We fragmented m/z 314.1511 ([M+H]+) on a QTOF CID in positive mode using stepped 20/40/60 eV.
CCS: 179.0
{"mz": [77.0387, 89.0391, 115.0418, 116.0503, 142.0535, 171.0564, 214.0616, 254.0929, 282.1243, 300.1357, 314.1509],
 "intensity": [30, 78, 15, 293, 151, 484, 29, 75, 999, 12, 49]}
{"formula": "C17H19N3O3", "smiles": "COC(=O)c1cc(C(=O)NCC2CCC2)n(-c2ccccc2)n1"}
